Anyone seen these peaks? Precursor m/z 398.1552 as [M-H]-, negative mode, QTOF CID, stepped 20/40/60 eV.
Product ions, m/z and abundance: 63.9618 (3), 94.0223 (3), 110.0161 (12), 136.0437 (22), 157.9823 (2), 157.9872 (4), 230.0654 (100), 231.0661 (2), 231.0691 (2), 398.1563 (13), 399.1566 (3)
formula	C18H26FN3O4S
smiles	CCN(CC)S(=O)(=O)c1ccc(F)c(C(=O)NCCC(=O)N2CCCC2)c1
